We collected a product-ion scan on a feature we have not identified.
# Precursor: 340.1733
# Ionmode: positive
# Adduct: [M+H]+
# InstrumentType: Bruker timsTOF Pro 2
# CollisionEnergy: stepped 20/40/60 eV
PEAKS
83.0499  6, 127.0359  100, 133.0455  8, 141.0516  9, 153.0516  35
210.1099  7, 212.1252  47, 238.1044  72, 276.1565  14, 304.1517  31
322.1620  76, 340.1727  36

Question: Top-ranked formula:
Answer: C18H23F2NO3
Question: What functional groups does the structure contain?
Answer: amide; alcohol; benzene ring; piperidine; aryl fluoride
Question: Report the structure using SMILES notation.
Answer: O=C(C(O)C1(O)CCC1)N1CCC(Cc2cc(F)ccc2F)CC1
